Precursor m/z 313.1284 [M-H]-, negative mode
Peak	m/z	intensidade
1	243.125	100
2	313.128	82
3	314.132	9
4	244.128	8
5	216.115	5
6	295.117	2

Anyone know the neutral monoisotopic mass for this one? 314.1354
Formula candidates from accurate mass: C14H17F3N4O (+0.7 ppm), C9H15FN10O2 (-2.1 ppm), C12H23FO8 (-6.4 ppm), C9H18N10OS (-9.2 ppm); 43 CHNOPSFCl formulas within 10 ppm
State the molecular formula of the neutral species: C14H17F3N4O
Top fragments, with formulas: 243.125 C13H15N4O-; 216.115 C12H14N3O-
Output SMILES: CCc1nnc(N2CCC(O)(C(F)(F)F)C2)c(C#N)c1CC
Identity: 5,6-diethyl-3-[3-hydroxy-3-(trifluoromethyl)pyrrolidin-1-yl]pyridazine-4-carbonitrile
Instrument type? Bruker timsTOF Pro 2
Collision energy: 20 eV
Collision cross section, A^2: 167.9
